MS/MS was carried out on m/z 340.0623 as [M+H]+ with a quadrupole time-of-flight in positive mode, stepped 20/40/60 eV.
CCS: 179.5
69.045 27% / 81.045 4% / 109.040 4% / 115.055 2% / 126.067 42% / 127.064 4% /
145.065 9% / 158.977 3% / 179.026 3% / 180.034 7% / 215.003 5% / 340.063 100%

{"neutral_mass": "339.0541", "candidate_formulas": "C11H15F6NS2 (0.0 ppm), C15H15Cl2N3O2 (+2.6 ppm), C9H13F4NO8 (-8.0 ppm), C10H13Cl2F2N7 (-8.1 ppm); 103 CHNOPSFCl formulas within 10 ppm", "formula": "C15H15Cl2N3O2", "fragments": "145.065 C10H9O+; 126.067 C5H8N3O+; 69.045 C3H5N2+", "name": "N-(8,9-dichloro-2,3,4,5-tetrahydro-1-benzoxepin-5-yl)-2-(1H-imidazol-1-yl)acetamide", "smiles": "O=C(Cn1ccnc1)NC1CCCOc2c1ccc(Cl)c2Cl"}
